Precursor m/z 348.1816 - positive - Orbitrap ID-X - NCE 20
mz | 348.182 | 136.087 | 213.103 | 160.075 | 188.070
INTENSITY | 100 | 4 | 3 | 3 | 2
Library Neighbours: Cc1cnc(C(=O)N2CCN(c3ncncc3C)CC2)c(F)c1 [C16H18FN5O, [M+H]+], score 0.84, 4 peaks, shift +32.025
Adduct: [M+H]+
Candidate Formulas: C14H28F3NO3S (+0.4 ppm), C20H29NS2 (+0.5 ppm), C20H21N5O (-0.8 ppm), C11H27ClFN5O4 (+2.2 ppm); 20 CHNOPSFCl formulas within 5 ppm
Formula: C20H21N5O
Smiles: c1(N2CCN(C(=O)c3ccc4cc(C)ccc4n3)CC2)ccnc(C)n1
